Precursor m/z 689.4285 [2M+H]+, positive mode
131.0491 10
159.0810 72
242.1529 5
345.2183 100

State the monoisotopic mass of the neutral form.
344.2100
Identify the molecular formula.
C20H28N2O3
Chemical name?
ethyl N-[1-(4-cyclobutylbenzoyl)piperidin-4-yl]-N-methylcarbamate
Best-matching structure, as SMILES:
CCOC(=O)N(C)C1CCN(C(=O)c2ccc(C3CCC3)cc2)CC1
MS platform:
Bruker timsTOF Pro 2
Which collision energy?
20/40/60 eV combined
Collision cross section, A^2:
271.5
